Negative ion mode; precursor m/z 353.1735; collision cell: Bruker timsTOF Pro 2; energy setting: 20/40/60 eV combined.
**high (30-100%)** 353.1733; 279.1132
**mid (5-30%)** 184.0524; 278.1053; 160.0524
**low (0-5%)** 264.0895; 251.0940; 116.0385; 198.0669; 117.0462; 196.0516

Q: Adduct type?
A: [M-H]-
Q: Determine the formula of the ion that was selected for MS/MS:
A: C18H21N6O2-
Q: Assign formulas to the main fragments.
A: 278.1053 C15H12N5O-, 264.0895 C14H10N5O-, 184.0524 C10H6N3O-, 160.0524 C8H6N3O-
Q: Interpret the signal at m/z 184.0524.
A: C10H6N3O-
Q: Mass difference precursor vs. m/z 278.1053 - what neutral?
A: C3H9NO
Q: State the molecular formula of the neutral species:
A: C18H22N6O2
Q: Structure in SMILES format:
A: CN1CCOC(CNc2nc3ccccc3c(=O)[nH]2)C1c1ccnn1C
